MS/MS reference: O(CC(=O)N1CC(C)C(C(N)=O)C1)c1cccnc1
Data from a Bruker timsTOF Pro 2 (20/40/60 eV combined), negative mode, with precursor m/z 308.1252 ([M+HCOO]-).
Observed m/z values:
84.0452 15
85.0519 16
94.0290 100
127.0880 38
131.0483 18
151.0492 18
262.1196 64
263.1004 11
CCS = 181.5
